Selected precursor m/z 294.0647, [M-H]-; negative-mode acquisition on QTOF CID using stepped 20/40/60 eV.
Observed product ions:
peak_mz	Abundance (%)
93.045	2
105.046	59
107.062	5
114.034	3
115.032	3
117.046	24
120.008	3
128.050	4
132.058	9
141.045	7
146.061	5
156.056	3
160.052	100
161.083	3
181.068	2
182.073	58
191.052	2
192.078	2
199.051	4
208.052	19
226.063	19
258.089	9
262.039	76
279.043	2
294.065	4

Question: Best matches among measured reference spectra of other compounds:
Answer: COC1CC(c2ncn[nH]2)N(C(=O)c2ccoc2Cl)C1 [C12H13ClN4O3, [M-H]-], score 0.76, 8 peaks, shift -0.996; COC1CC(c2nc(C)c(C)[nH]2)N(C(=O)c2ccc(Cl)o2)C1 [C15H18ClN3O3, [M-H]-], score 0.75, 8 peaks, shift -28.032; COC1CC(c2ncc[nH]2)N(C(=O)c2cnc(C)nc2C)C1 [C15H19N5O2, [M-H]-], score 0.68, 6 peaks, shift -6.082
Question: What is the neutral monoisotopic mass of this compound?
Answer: 295.0724
Question: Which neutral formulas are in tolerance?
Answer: C13H14ClN3O3 (-1.3 ppm), C6H13F4N5O2S (-2.1 ppm), C12H6FN9 (-3.5 ppm); 44 CHNOPSFCl formulas within 10 ppm
Question: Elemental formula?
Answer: C13H14ClN3O3
Question: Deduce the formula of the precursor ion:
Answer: C13H13ClN3O3-
Question: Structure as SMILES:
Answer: COC1CC(c2ncc[nH]2)N(C(=O)c2ccoc2Cl)C1
